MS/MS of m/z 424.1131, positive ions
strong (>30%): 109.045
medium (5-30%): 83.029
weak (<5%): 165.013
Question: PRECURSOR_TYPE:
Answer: [M+H]+
Question: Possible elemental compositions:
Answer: C22H18FN3O3S (+1.3 ppm), C12H22ClF3N5O4P (+1.9 ppm), C12H19F2N9O2S2 (-3.1 ppm), C17H13N9O5 (+4.4 ppm); 216 CHNOPSFCl formulas within 10 ppm
Question: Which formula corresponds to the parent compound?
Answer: C22H18FN3O3S
Question: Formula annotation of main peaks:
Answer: 109.045 C7H6F+
Question: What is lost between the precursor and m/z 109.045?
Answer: C15H13N3O3S
Question: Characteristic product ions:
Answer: 109.045 = fluorobenzyl
Question: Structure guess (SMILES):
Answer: n1c(C)c2cc(C(=O)NC(C(=O)O)c3ccccc3)sc2n1Cc1ccc(F)cc1
Question: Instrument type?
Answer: Bruker timsTOF Pro 2
Question: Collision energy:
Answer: 60 eV
Question: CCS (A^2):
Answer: 210.3
